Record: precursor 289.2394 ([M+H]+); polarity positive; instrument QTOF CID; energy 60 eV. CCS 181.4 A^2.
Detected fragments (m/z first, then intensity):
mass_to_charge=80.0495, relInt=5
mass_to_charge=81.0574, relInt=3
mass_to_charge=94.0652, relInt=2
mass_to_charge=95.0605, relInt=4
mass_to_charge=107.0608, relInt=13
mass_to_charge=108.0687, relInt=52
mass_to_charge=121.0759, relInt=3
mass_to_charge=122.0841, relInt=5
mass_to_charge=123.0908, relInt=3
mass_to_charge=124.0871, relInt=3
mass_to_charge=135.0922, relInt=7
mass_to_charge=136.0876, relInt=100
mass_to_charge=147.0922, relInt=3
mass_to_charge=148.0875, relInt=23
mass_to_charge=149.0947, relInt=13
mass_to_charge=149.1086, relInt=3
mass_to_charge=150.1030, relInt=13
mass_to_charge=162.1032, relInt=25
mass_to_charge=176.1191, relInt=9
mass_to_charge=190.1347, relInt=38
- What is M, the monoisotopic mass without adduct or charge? 288.2314
- Molecular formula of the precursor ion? C17H29N4+
- Identify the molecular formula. C17H28N4
- SMILES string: Cc1cc(N2CCC(NC3CCC3(C)C)CC2)nc(C)n1
- Compound: N-(2,2-dimethylcyclobutyl)-1-(2,6-dimethylpyrimidin-4-yl)piperidin-4-amine
